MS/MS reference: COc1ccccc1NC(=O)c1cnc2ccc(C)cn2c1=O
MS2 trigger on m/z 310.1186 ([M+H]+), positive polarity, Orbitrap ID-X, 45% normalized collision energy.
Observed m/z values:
- intense, over 30%: 110.060 119.060 137.071 187.050 192.065 205.061
- moderate, 5 to 30%: 57.070 93.057
